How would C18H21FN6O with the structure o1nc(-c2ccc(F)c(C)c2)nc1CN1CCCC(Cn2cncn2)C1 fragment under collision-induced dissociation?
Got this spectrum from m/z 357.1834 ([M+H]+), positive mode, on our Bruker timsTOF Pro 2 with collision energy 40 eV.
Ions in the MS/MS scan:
productMz: [110.0974, 136.0875, 163.0670, 179.1297]
rel_int: [106, 113, 23, 999]
ann: ["C7H12N+", "C7H10N3+", "C9H8FN2+", null]
